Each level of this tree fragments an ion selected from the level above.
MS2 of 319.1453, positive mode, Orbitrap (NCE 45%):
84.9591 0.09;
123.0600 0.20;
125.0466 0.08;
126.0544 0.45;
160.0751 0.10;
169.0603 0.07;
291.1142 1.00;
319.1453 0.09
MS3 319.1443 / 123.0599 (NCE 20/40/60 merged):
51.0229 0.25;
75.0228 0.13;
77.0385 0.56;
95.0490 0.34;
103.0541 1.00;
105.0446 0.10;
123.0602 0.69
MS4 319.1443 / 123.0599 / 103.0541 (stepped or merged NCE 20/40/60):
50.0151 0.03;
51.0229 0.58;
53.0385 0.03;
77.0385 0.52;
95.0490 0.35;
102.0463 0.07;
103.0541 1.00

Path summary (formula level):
C17H20FN2O3+, minus C9H12N2O3 gives C8H8F+, minus FH gives C8H7+
{"adduct": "[M+H]+", "formula": "C17H19FN2O3", "smiles": "CCOc1cn(C)c(C(=O)NCCc2ccc(F)cc2)cc1=O"}
